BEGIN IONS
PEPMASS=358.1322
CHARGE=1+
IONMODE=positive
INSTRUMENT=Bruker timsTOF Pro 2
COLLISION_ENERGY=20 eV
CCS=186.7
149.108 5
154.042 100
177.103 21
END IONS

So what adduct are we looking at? [M+H]+. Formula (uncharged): C19H20ClN3O2. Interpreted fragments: 177.103 C10H13N2O+; 154.042 C8H9ClN+; 149.108 C9H13N2+. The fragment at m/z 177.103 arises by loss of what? C9H8ClNO. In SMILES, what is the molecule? Cc1c(Cl)cccc1NCC(=O)N1c2ccccc2NC(=O)C1(C)C.
